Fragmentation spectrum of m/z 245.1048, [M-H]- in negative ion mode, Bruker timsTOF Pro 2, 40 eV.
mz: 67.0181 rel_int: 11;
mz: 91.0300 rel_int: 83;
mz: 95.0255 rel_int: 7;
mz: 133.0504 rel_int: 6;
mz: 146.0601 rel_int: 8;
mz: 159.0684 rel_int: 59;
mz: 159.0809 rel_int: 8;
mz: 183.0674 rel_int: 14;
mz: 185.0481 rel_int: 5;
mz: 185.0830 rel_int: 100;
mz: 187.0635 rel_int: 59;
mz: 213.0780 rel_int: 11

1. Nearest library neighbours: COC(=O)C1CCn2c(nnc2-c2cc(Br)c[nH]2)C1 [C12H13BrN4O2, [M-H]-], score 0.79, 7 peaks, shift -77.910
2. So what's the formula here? C12H14N4O2
3. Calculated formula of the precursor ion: C12H13N4O2-
4. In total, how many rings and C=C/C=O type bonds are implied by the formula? 8
5. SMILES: COC(=O)C1CCn2c(nnc2-c2ccc[nH]2)C1
6. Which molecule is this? methyl 3-(1H-pyrrol-2-yl)-5H,6H,7H,8H-[1,2,4]triazolo[4,3-a]pyridine-7-carboxylate
